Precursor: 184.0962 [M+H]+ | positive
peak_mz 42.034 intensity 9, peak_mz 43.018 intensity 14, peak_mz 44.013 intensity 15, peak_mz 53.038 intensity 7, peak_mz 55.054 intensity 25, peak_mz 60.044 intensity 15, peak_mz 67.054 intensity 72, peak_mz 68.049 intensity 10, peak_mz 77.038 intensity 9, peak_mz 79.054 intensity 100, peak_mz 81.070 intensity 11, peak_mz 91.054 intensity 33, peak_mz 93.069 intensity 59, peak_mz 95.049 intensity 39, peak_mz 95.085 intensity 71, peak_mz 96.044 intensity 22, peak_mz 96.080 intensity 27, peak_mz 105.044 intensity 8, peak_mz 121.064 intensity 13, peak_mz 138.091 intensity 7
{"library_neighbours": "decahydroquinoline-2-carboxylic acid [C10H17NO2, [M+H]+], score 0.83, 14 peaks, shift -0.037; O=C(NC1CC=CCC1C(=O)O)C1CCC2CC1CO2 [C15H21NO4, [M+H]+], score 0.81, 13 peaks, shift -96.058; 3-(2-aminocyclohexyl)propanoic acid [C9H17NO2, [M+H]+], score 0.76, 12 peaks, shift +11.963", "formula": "C9H13NO3", "precursor_ion": "C9H14NO3+", "fragments": "95.085 C7H11+, 79.054 C6H7+, 67.054 C5H7+", "smiles": "O=C1CC2CCC(C(=O)O)CC2N1", "instrument": "Orbitrap ID-X", "collision_energy": "60% (normalized)"}
